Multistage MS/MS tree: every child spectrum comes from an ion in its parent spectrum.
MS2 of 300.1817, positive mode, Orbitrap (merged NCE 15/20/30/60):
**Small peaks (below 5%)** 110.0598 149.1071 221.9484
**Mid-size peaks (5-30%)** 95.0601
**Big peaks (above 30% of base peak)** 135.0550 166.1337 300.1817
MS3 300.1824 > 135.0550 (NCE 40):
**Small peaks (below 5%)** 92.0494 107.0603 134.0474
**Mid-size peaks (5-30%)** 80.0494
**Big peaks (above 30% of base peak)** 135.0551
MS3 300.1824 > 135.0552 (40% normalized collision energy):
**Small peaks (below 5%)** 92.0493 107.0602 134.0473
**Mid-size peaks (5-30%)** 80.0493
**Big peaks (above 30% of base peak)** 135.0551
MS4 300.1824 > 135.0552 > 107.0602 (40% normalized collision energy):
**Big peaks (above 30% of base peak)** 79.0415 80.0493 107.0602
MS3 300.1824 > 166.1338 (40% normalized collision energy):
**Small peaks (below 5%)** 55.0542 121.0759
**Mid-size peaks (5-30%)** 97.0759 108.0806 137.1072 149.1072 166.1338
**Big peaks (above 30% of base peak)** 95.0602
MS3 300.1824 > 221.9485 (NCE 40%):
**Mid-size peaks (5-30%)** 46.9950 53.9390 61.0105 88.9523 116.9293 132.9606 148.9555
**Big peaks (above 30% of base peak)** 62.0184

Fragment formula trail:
C16H22N5O+ -(C9H15N3)-> C7H7N2O+ -(CO)-> C6H7N2+
C16H22N5O+ -(C7H6N2O)-> C9H16N3+
In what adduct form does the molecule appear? [M+H]+. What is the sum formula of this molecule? C16H21N5O. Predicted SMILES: Cc1cc(NC(=O)N2CCC(Cc3cnn(C)c3)C2)ccn1.
